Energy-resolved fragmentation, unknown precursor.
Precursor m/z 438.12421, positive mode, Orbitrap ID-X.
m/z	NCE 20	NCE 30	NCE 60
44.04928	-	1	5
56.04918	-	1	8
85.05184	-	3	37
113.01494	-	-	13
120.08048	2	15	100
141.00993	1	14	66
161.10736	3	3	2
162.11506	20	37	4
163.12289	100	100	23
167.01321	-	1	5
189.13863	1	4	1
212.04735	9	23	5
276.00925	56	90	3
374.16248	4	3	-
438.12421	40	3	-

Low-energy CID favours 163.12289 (C10H15N2+), whereas high-energy CID favours 120.08048 (C8H10N+).
- Which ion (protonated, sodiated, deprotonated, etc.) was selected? [M+H]+
- For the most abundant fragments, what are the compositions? 276.00925 C10H11ClNO4S+, 212.04735 C10H11ClNO2+, 163.12289 C10H15N2+, 162.11506 C10H14N2+, 141.00993 C7H6ClO+, 120.08048 C8H10N+, 113.01494 C6H6Cl+, 85.05184 C4H7NO+
- Which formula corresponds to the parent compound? C20H24ClN3O4S
- Annotation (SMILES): O=C(COc1ccc(Cl)cc1)NCCS(=O)(=O)N1CCN(c2ccccc2)CC1
